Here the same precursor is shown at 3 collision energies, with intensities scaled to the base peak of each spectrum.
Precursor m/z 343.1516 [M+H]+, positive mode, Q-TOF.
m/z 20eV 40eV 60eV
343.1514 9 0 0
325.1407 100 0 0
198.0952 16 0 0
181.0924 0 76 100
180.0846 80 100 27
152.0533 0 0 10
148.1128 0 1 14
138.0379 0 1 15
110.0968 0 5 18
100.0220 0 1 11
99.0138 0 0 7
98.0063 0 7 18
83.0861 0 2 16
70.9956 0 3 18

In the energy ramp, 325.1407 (C16H25N2OS2+) starts as the base peak and 181.0924 (C10H15NS+) ends as it.
Question: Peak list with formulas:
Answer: 325.1407 C16H25N2OS2+, 181.0924 C10H15NS+, 180.0846 C10H14NS+, 138.0379 C7H8NS+, 100.0220 C4H6NS+, 98.0063 C4H4NS+, 83.0861 C6H11+, 70.9956 C3H3S+
Question: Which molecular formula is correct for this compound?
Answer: C16H26N2O2S2
Question: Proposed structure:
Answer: CC(C)CNC(=O)CS(=O)Cc1csc(C2CCCCC2)n1
